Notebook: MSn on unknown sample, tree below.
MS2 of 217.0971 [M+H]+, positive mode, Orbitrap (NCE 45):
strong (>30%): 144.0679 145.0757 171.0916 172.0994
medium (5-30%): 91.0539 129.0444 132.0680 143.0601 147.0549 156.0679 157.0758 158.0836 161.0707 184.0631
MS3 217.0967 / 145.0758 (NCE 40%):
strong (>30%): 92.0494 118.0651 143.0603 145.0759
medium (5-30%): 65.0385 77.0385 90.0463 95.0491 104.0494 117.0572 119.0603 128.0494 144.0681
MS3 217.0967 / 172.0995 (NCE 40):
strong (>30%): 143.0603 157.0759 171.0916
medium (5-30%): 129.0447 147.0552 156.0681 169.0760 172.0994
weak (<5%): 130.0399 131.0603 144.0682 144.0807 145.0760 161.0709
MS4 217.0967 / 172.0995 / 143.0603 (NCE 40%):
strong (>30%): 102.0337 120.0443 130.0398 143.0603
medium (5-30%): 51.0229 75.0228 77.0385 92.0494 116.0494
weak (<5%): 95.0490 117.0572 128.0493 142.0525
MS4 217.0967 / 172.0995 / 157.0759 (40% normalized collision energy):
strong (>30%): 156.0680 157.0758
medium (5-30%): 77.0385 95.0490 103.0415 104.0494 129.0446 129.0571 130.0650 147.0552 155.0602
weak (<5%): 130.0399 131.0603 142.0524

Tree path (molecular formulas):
C12H13N2O2+, minus C3H4O2 gives C9H9N2+
C12H13N2O2+, minus CHO2 gives C11H12N2+, minus C2H5 gives C9H7N2+
C12H13N2O2+, minus CHO2 gives C11H12N2+, minus CH3 gives C10H9N2+
Proposed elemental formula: C12H12N2O2
Structure, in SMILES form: CC(Cc1cnc2ccccc2n1)C(=O)O
What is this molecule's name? 2-methyl-3-(quinoxalin-2-yl)propanoic acid
